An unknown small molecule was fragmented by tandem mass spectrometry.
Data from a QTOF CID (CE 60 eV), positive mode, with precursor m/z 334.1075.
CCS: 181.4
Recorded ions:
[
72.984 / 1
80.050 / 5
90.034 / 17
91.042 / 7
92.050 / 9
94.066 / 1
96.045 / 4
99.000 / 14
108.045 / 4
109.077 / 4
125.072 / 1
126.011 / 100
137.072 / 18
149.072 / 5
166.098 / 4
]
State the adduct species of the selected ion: [M+H]+. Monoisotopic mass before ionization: 333.0993. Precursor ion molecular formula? C15H17ClN5O2+. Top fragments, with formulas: 137.072 C7H9N2O+; 126.011 C6H5ClN+; 90.034 C6H4N+. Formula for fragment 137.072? C7H9N2O+. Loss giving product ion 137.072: C8H8ClN3O. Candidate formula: C15H16ClN5O2. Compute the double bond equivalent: 10. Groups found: urea; pyridine; pyrimidine; aryl chloride. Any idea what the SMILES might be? Cn1cnc2c(c1=O)CCN(C(=O)NCc1ccc(Cl)cn1)C2.
